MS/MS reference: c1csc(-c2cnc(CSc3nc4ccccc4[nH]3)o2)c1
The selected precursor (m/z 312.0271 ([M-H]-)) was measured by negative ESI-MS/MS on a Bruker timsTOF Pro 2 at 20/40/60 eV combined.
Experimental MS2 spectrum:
    148.0098   100 "C7H4N2S-"
    149.0176   84 "C7H5N2S-"
    312.0281   36 "C15H10N3OS2-"
    117.0457   19 "C7H5N2-"
    161.0180   7 "C8H5N2S-"
    272.0085   5
    104.0382   4
    187.0205   2
    259.0010   2
Collision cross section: 171.2
